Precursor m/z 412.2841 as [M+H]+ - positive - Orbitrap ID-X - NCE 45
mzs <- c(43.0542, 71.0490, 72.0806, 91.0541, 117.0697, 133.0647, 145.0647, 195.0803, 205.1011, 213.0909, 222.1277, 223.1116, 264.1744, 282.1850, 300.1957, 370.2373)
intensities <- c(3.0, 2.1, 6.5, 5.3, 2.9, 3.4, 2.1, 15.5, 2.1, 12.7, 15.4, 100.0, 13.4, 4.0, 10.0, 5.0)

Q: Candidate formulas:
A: C26H37NO3 (-1.3 ppm), C17H39FN5O3P (-1.5 ppm), C20H42ClNO5 (+4.1 ppm); 19 CHNOPSFCl formulas within 5 ppm
Q: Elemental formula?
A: C26H37NO3
Q: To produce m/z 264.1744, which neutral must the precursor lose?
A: C7H16O3
Q: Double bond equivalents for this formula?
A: 9
Q: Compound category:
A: Benzene and substituted derivatives / Diphenylmethanes
Q: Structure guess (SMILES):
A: CC(C)C(=O)Oc1ccc(CO)cc1C(CCN(C(C)C)C(C)C)c1ccccc1
Q: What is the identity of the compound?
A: Fesoterodine
